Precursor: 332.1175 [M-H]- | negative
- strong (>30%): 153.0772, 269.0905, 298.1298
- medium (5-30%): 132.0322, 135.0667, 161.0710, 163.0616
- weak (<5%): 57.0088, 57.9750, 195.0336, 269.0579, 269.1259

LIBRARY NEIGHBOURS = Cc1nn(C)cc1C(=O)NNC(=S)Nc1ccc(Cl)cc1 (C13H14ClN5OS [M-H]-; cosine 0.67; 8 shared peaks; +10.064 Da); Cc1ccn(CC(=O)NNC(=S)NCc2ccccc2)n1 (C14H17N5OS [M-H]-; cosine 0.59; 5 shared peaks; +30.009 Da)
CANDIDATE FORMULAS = C15H16FN5O3 (+3.2 ppm), C15H19N5O2S (-3.5 ppm), C11H21F2NO8 (+3.8 ppm), C13H18F3N5S (+3.8 ppm), C13H13F2N9 (-4.3 ppm); 26 CHNOPSFCl formulas within 5 ppm
FORMULA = C15H19N5O2S
FRAGMENTS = 153.0772 C6H9N4O-, 135.0667 C6H7N4-, 57.9750 CNS-
SMILES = CCOc1ccc(NC(=S)NNC(=O)c2cc(C)n(C)n2)cc1
NAME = 2-[(1,5-dimethyl-1H-pyrazol-3-yl)carbonyl]-N-(4-ethoxyphenyl)hydrazinecarbothioamide
INSTRUMENT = Orbitrap ID-X
COLLISION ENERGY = NCE 30
